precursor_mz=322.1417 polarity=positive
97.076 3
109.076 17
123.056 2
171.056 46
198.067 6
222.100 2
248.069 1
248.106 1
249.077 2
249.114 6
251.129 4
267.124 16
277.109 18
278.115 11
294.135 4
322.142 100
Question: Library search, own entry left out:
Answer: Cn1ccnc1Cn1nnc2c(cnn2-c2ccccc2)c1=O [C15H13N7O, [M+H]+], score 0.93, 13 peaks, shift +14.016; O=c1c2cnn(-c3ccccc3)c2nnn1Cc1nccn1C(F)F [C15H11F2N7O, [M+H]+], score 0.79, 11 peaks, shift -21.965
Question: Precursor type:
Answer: [M+H]+
Question: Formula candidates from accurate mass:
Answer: C13H16FN7O2 (-1.6 ppm), C16H15N7O (+1.9 ppm), C15H19F4NO2 (-2.4 ppm), C10H17F2N7O3 (-5.2 ppm), C20H19NO3 (-6.4 ppm); 41 CHNOPSFCl formulas within 10 ppm
Question: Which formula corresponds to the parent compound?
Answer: C16H15N7O
Question: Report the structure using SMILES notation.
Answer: CCn1ccnc1Cn1nnc2c(cnn2-c2ccccc2)c1=O
Question: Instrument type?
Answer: Bruker timsTOF Pro 2
Question: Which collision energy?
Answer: 20 eV
Question: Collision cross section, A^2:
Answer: 177.1
